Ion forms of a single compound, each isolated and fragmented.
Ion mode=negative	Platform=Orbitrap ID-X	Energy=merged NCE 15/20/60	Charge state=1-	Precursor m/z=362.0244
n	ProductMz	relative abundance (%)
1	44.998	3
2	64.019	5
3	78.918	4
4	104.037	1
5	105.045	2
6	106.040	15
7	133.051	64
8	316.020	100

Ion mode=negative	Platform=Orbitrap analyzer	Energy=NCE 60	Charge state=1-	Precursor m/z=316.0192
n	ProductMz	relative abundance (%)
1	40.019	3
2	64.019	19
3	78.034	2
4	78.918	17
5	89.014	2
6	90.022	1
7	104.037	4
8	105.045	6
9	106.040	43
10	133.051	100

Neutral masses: 317.0262 from 362.0244 as [M+HCOO]-, 317.0265 from 316.0192 as [M-H]-.
Elemental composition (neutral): C13H12BrN5. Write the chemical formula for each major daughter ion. from the [M-H]- precursor, 133.051 C6H5N4-, 78.918 Br-. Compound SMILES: Cc1nnc2ccc(NCc3ccc(Br)cc3)nn12.
